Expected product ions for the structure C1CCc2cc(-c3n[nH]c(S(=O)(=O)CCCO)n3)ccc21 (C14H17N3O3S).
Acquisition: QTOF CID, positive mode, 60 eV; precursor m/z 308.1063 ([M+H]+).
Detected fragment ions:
Intense (> 30 %): 91.055 [C7H7+] / 115.055 [C9H7+] / 117.071 [C9H9+] / 144.081. Moderate (5–30 %): 105.070 [C8H9+] / 130.065 / 142.064 / 145.066 / 156.057 [C9H6N3+] / 158.071 [C9H8N3+] / 186.103 [C11H12N3+]. Faint (≤ 5 %): 89.039 [C7H5+] / 103.054 [C8H7+] / 128.062 / 129.069 / 131.061 / 143.073 / 159.093 / 184.088 [C11H10N3+].
